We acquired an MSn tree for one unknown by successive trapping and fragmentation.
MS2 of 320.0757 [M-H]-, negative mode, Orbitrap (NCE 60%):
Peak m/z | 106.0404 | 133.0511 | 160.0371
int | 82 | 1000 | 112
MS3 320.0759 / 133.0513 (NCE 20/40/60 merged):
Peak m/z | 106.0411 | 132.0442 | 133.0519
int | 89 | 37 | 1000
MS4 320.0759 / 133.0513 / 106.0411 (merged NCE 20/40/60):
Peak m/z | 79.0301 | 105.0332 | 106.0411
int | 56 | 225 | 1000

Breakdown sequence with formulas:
C14H9F3N5O-, minus C8H4F3NO gives C6H5N4-, minus CHN gives C5H4N3-
1. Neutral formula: C14H10F3N5O
2. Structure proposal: O=C(Nc1cccc(C(F)(F)F)c1)Nc1cccn2ncnc12
3. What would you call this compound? 3-{[1,2,4]TRIAZOLO[1,5-A]PYRIDIN-8-YL}-1-[3-(TRIFLUOROMETHYL)PHENYL]UREA
